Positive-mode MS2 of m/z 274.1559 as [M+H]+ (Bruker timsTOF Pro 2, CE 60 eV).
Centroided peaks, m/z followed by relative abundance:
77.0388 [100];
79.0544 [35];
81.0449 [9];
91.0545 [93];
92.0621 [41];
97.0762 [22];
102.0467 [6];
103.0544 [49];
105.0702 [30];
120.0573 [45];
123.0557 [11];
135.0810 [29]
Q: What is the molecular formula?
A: C15H19N3O2
Q: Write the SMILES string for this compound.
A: COc1cc(CNC(=O)c2cc(C)nn2C)ccc1C
